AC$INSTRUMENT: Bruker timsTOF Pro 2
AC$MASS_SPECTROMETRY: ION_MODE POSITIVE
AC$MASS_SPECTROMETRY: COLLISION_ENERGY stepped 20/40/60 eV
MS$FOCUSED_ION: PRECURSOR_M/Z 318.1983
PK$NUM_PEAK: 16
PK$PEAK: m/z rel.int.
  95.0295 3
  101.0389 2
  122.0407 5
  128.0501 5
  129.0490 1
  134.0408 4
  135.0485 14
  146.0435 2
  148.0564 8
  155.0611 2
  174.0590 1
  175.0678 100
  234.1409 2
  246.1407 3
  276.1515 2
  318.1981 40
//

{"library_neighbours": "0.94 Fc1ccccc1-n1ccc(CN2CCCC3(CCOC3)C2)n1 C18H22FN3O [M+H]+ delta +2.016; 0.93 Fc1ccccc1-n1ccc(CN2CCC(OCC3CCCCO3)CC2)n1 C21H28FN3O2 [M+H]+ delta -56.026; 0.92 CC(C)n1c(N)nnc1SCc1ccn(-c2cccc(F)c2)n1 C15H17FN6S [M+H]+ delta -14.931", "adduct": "[M+H]+", "candidate_formulas": "C18H24FN3O (+2.2 ppm), C8H22F3N9O (+3.4 ppm), C10H23N9O3 (-4.3 ppm), C21H23N3 (+5.8 ppm); 16 CHNOPSFCl formulas within 10 ppm", "formula": "C18H24FN3O", "smiles": "C1COCCC1N(Cc1ccn(-c2ccccc2F)n1)C(C)C"}
